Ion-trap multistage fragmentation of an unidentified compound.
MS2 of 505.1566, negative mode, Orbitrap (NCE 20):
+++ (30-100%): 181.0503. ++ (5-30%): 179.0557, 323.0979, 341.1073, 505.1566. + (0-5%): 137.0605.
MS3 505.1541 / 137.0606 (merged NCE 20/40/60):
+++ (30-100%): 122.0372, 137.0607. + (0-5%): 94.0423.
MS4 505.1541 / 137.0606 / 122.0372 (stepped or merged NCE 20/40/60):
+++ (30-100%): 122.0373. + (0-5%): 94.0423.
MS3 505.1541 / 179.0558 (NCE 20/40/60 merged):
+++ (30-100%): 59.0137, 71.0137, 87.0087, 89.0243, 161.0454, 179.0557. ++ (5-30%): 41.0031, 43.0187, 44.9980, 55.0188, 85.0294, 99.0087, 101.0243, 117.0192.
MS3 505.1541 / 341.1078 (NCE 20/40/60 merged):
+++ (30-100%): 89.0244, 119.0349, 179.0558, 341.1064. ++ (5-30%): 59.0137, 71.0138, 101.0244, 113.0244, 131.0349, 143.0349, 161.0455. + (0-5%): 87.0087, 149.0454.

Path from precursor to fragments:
C21H29O14-, minus C13H20O12 gives C8H9O2-, minus CH3 gives C7H6O2-
C21H29O14-, minus C15H18O8 gives C6H11O6-
C21H29O14-, minus C9H8O3 gives C12H21O11-
Q: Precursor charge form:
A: [M-H]-
Q: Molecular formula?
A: C21H30O14
Q: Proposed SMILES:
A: COc1cc(O)cc(C)c1C(=O)OC1C(CO)OC(OC2C(O)C(O)C(O)C(O)C2O)C(O)C1O
